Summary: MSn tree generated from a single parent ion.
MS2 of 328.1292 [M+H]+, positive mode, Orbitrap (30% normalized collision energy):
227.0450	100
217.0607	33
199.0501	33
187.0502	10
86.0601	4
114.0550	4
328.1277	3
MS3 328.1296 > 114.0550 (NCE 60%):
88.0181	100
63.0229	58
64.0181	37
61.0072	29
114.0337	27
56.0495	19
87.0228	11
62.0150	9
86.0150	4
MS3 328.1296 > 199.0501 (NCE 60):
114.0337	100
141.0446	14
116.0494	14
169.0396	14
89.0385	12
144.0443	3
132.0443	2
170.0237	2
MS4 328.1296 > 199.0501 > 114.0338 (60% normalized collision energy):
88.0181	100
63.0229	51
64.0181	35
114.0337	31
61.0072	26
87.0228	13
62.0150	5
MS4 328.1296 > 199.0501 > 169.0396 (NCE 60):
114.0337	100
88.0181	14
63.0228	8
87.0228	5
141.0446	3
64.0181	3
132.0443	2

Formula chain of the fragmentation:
C17H18N3O4+ -(C12H10N2O2)-> C5H8NO2+
C17H18N3O4+ -(C6H11NO2)-> C11H7N2O2+ -(CH2O)-> C10H5N2O+
formula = C17H17N3O4
smiles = O=C(Cn1cnc2c(oc3ccccc32)c1=O)NC1CCOCC1
